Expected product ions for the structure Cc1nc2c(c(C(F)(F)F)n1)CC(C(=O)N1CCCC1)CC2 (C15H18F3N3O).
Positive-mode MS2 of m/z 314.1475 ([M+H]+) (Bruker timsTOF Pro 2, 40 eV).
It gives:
DOMINANT: 215.0797. INTERMEDIATE: 72.0809,98.0604,195.0736,213.0635,314.1477. MINOR: 154.0465,174.0530,243.0746,274.1349,294.1421.
Ion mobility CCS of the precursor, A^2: 168.5
